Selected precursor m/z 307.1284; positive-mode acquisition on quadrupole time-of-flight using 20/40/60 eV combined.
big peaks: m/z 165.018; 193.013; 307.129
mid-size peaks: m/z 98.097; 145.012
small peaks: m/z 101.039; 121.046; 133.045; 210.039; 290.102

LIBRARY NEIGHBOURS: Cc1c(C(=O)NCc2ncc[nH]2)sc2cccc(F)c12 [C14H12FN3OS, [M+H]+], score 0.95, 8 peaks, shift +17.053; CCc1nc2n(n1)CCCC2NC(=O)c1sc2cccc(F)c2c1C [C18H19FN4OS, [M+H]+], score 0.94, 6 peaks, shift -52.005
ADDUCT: [M+H]+
FORMULA: C16H19FN2OS
RDBE: 8
GROUPS: amide, secondary amine, benzene ring, piperidine, thiophene, aryl fluoride
NAME: 4-fluoro-3-methyl-N-(3-methylpiperidin-4-yl)-1-benzothiophene-2-carboxamide
SMILES: Cc1c(C(=O)NC2CCNCC2C)sc2cccc(F)c12
